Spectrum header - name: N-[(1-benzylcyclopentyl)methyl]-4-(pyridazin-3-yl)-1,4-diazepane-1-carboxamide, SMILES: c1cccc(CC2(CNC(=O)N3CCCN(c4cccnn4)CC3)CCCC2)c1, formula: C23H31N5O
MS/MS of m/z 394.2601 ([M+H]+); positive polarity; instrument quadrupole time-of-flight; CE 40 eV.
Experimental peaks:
above 30% of base peak: m/z 136.088, 179.130, 205.109
5-30%: m/z 108.057, 122.072, 134.072, 162.103, 177.078
below 5%: m/z 91.055
Collision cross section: 188.4
